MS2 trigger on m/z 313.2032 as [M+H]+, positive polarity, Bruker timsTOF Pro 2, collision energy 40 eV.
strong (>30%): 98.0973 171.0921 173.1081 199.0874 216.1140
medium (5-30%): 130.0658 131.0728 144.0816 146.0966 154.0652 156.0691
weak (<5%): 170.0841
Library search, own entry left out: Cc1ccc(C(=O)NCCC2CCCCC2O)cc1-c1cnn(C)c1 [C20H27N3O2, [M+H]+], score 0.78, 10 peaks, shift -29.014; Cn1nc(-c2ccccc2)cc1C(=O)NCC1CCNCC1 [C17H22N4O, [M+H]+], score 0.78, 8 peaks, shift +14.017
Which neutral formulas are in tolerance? C18H24N4O (+2.9 ppm), C8H22F2N10O (+4.2 ppm), C17H28O5 (+7.2 ppm), C15H28N4OS (-7.9 ppm), C15H30F2O2S (+7.9 ppm); 19 CHNOPSFCl formulas within 10 ppm
Top-ranked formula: C18H24N4O
Identify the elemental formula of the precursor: C18H25N4O+
Identify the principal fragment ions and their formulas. 216.1140 C12H14N3O+; 199.0874 C12H11N2O+; 173.1081 C11H13N2+; 171.0921 C11H11N2+; 98.0973 C6H12N+
What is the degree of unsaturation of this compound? 9
SMILES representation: Cc1ccc(C(=O)NC2(C)CCNCC2)cc1-c1cnn(C)c1
